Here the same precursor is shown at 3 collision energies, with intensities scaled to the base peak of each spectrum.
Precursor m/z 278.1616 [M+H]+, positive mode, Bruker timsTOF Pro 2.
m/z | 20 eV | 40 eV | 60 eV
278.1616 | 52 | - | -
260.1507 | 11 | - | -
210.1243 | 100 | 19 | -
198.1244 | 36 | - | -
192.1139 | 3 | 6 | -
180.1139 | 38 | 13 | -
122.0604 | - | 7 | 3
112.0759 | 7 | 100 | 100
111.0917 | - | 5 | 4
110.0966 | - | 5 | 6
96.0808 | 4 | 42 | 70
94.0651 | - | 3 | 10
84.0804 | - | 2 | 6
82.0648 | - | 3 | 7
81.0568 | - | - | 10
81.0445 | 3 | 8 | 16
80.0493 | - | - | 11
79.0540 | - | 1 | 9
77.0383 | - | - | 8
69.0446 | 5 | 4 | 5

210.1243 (C10H16N3O2+) rules the low-energy spectrum, and 112.0759 (C6H10NO+) rules the high-energy one.
{"fragments": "260.1507 C13H18N5O+, 210.1243 C10H16N3O2+, 198.1244 C9H16N3O2+, 180.1139 C9H14N3O+, 112.0759 C6H10NO+, 96.0808 C6H10N+, 94.0651 C6H8N+, 81.0445 C4H5N2+", "formula": "C13H19N5O2", "smiles": "C(c1nc(C)no1)C1(O)CCCN(Cc2ncc[nH]2)C1"}
